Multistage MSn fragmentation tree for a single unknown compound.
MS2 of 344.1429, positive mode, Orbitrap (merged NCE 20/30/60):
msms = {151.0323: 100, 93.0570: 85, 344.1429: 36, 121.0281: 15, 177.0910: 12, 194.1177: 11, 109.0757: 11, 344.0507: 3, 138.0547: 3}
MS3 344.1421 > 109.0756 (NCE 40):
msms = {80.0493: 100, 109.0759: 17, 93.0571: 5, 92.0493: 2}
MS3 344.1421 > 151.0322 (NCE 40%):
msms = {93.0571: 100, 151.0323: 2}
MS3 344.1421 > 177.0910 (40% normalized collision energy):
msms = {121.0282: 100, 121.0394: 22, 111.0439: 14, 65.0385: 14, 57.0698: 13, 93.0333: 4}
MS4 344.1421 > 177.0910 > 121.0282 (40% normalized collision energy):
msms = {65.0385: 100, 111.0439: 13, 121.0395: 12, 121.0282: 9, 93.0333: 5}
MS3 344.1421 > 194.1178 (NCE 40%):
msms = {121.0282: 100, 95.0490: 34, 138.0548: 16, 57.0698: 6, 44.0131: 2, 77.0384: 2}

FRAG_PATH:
C18H22N3O2S+ -(C12H13NO2S)-> C6H9N2+
C18H22N3O2S+ -(C11H15NO2)-> C7H7N2S+
C18H22N3O2S+ -(C7H9N3S)-> C11H13O2+ -(C4H8)-> C7H5O2+
C18H22N3O2S+ -(C7H6N2S)-> C11H16NO2+
Ion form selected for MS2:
[M+H]+
Top-ranked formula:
C18H21N3O2S
Elucidated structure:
CC(C)COc1ccc(C(=O)NC(=S)NCc2cccnc2)cc1
Molecule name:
N-(4-isobutoxybenzoyl)-N'-(3-pyridinylmethyl)thiourea
